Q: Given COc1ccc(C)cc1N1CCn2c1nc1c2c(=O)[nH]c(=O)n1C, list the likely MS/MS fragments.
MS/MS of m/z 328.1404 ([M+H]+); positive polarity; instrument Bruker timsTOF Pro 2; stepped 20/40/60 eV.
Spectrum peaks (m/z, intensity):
| m/z | rel. int. | ion |
|---|---|---|
| 328.141 | 100 | C16H18N5O3+ |
| 174.079 | 13 |  |
| 134.060 | 12 | C8H8NO+ |
| 257.140 | 11 |  |
| 285.135 | 11 |  |
| 298.093 | 11 | C14H12N5O3+ |
| 270.111 | 10 |  |
| 148.070 | 7 |  |
| 162.080 | 6 |  |
| 313.117 | 6 | C15H15N5O3+ |
| 296.114 | 5 | C15H14N5O2+ |
| 189.102 | 5 |  |
| 227.094 | 5 |  |
| 173.073 | 4 |  |
| 241.108 | 4 |  |
| 147.063 | 4 |  |
| 161.071 | 3 |  |
| 180.064 | 3 |  |
